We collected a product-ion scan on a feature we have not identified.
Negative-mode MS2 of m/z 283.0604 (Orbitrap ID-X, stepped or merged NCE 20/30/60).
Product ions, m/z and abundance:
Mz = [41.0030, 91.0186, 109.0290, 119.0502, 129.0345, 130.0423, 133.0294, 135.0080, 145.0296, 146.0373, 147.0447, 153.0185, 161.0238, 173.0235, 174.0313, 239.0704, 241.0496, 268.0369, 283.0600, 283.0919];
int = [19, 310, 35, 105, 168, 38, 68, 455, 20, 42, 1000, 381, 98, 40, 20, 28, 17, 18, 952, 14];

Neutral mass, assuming [M-H]-: 283.0604 + 1.0073 = 284.0677 Da.
The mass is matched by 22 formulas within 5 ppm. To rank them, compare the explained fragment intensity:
C11H13ClN4O3 +0.2 ppm, 100%
C10H13N4O4P +0.8 ppm, 100%
C16H12O5 -2.8 ppm, 100%
Tied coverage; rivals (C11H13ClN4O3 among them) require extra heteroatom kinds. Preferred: C16H12O5, -2.8 ppm, RDBE 11.
Fragment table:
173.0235 C10H5O3-, loss of C6H6O2
161.0238 C9H5O3-, loss of C7H6O2
147.0447 C9H7O2-, loss of C7H4O3
146.0373 C9H6O2-, loss of C7H5O3
135.0080 C7H3O3-, loss of C9H8O2
133.0294 C8H5O2-, loss of C8H6O3
129.0345 C9H5O-, loss of C7H6O4
119.0502 C8H7O-, loss of C8H4O4
91.0186 C6H3O-, loss of C10H8O4
Portions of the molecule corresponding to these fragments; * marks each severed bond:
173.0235 *C=C1COc2cc(O)ccc2C1=O
161.0238 *C(=O)C(*)=Cc1ccc(O)c(O)c1
147.0447 *CC(*)=Cc1ccc(O)c(O)c1
146.0373 *CC(*)=Cc1ccc(O)c(O)c1
Final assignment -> Sappanone a, C16H12O5, O=C1C(=Cc2ccc(O)c(O)c2)COc2cc(O)ccc21
Biosynthetic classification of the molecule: Shikimates and Phenylpropanoids; Flavonoids; Aurones
